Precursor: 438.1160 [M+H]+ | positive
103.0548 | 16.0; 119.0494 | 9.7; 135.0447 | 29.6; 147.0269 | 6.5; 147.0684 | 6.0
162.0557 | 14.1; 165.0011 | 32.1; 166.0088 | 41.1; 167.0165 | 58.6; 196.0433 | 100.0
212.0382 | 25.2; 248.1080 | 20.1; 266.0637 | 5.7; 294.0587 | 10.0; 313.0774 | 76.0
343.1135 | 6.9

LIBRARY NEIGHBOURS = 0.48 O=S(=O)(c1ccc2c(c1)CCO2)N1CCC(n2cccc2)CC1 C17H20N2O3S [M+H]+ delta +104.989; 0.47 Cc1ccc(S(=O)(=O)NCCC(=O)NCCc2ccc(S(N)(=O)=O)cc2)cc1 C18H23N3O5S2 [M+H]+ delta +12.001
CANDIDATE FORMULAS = C17H17F2N7O3S (+1.3 ppm), C19H23N3O5S2 (+1.9 ppm), C21H21F2NO5S (-4.9 ppm), C14H23F3NO9P (+5.7 ppm), C22H19N3O5S (+9.6 ppm); 244 CHNOPSFCl formulas within 10 ppm
FORMULA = C19H23N3O5S2
FRAGMENTS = 313.0774 C17H15NO3S+; 196.0433 C9H10NO2S+; 167.0165 C8H7O2S+
SMILES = CNS(=O)(=O)c1ccc(C)c(C(=O)N2CCc3c(cccc3S(=O)(=O)NC)C2)c1
NAME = N-methyl-2-[2-methyl-5-(methylsulfamoyl)benzoyl]-1,2,3,4-tetrahydroisoquinoline-5-sulfonamide
INSTRUMENT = Bruker timsTOF Pro 2
COLLISION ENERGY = 40 eV
CCS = 204.4
